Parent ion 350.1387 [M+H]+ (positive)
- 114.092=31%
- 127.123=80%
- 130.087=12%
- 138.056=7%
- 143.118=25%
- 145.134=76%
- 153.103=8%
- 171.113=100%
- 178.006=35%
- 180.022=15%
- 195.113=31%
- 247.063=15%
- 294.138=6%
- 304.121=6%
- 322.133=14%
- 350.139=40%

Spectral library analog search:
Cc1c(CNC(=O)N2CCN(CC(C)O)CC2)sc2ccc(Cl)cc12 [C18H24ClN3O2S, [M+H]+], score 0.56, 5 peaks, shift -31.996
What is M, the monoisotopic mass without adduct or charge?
349.1306
So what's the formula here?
C16H20ClN5O2
Does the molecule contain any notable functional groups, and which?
amide, alcohol, tertiary amine, benzene ring, piperazine, aryl chloride
What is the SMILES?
c1nnn(-c2ccccc2Cl)c1C(=O)N1CCN(CC(C)O)CC1
Q: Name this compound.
1-{4-[1-(2-chlorophenyl)-1H-1,2,3-triazole-5-carbonyl]piperazin-1-yl}propan-2-ol
MS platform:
Bruker timsTOF Pro 2
CE:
20 eV
CCS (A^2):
183.8
